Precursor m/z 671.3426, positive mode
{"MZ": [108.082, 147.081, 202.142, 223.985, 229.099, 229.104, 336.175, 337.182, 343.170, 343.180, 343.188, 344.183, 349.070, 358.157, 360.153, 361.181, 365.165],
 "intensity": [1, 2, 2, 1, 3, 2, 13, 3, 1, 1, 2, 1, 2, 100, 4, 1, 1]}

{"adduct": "[2M+H]+", "formula": "C17H25N3O2S", "smiles": "CCCS(=O)(=O)Nc1cccc(NC2CCCC(C#N)C2)c1C", "name": "N-{3-[(3-cyanocyclohexyl)amino]-2-methylphenyl}propane-1-sulfonamide", "instrument": "Bruker timsTOF Pro 2", "collision_energy": "stepped 20/40/60 eV", "ccs": "248.7"}
